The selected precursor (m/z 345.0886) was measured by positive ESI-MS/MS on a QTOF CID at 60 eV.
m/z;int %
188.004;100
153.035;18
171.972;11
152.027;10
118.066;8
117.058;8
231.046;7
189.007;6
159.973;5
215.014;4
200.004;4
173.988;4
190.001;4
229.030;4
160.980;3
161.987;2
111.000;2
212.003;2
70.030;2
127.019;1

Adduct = [M+H]+
Neutral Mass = 344.0807
Formula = C14H18Cl2N4O2
Smiles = NC(=O)NCCC(=O)N1CCN(c2c(Cl)cccc2Cl)CC1
